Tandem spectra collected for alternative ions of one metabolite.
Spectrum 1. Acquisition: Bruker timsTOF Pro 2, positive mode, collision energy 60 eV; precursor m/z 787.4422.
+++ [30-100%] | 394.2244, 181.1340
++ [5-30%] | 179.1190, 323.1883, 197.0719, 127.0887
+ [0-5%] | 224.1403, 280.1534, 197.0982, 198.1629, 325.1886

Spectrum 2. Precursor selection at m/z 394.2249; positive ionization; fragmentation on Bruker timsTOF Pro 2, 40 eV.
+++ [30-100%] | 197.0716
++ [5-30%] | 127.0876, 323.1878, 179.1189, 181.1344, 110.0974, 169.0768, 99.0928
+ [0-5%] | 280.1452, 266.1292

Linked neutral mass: 393.2175 from 787.4422 as [2M+H]+, 393.2176 from 394.2249 as [M+H]+
Formula	C22H27N5O2
Fragments	from the [2M+H]+ precursor, 394.2244 C22H28N5O2+; 224.1403 C11H18N3O2+; 197.0719 C12H9N2O+; 181.1340 C10H17N2O+; 179.1190 C10H15N2O+
Name	4-methyl-N-[1-(1-methyl-2-oxopyrrolidin-3-yl)piperidin-4-yl]-2-phenylpyrimidine-5-carboxamide
Smiles	C1(NC(=O)c2cnc(-c3ccccc3)nc2C)CCN(C2CCN(C)C2=O)CC1
